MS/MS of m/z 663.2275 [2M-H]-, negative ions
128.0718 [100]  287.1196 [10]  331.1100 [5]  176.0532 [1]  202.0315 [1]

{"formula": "C17H17FN2O4", "fragments": "331.1100 C17H16FN2O4-, 128.0718 C6H10NO2-", "smiles": "O=C(O)C1CCCN(C(=O)Cc2coc(-c3ccc(F)cc3)n2)C1", "name": "(3S)-1-{2-[2-(4-fluorophenyl)-1,3-oxazol-4-yl]acetyl}piperidine-3-carboxylic acid", "instrument": "Bruker timsTOF Pro 2", "collision_energy": "60 eV", "ccs": "242.5"}
